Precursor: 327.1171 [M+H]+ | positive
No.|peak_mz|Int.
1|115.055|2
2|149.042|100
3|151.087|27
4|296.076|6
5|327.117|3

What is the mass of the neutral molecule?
326.1089
Formulas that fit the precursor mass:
C18H18N2O2S (+2.8 ppm), C12H20F2N2O4S (-4.2 ppm), C10H22N4O4S2 (+4.8 ppm), C9H17F2N6O3P (+9.3 ppm); 64 CHNOPSFCl formulas within 10 ppm
From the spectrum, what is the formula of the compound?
C18H18N2O2S
Translate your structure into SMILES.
CNC(=O)c1cccc(NC(=O)C2SCCc3ccccc32)c1
Instrument:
Bruker timsTOF Pro 2
Collision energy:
20 eV
